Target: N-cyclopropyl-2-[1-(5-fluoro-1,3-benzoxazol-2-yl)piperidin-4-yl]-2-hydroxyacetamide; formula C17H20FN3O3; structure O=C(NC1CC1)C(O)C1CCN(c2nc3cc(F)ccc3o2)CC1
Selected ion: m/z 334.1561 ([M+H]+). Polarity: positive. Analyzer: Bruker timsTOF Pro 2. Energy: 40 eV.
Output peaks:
```text
pic 97.065 intensité 3 C6H9O+
pic 153.047 intensité 5 C7H6FN2O+
pic 165.047 intensité 22 C8H6FN2O+
pic 179.062 intensité 3 C9H8FN2O+
pic 219.093 intensité 3 C12H12FN2O+
pic 231.093 intensité 10 C13H12FN2O+
pic 249.104 intensité 100 C13H14FN2O2+
```
